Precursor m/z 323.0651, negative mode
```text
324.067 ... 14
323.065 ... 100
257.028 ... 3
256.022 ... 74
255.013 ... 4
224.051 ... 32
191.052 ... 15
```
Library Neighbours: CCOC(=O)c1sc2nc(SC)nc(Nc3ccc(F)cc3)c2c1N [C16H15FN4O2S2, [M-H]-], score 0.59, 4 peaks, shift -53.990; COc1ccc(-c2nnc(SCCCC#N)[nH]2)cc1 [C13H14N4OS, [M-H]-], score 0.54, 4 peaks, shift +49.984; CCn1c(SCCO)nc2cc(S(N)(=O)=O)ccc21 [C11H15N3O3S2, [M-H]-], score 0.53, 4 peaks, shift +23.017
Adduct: [M-H]-
Candidate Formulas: C13H16N4O2S2 (+2.8 ppm), C12H18ClFN2O3S (+4.0 ppm), C14H17N2O3PS (+8.1 ppm), C13H10F6N2O (+8.2 ppm); 92 CHNOPSFCl formulas within 10 ppm
Formula: C13H16N4O2S2
Fragments: 256.022 C9H10N3O2S2-; 255.013 C9H9N3O2S2-; 224.051 C9H10N3O2S-
Smiles: CCn1c(SCCCC#N)nc2cc(S(N)(=O)=O)ccc21
Instrument: Bruker timsTOF Pro 2
Collision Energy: 20 eV
Ccs: 186.1
